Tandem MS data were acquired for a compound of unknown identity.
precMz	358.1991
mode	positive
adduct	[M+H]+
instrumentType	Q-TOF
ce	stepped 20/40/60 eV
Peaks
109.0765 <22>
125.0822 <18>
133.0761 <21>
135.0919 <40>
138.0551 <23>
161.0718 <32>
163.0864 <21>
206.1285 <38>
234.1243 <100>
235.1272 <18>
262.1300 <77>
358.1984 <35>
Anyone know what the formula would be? C17H23N7O2. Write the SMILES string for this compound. CCN1C(=O)CC(C(=O)N2CCn3cnnc3C2)C1c1cnn(C)c1C.
